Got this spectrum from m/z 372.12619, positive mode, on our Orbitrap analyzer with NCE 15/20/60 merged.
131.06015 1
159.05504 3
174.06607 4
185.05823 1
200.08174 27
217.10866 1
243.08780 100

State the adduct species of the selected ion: [M+H]+
Top-ranked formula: C18H15F2N5O2
Compound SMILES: O=C(NCCn1nc(-c2cccnc2)ccc1=O)Nc1ccc(F)cc1F
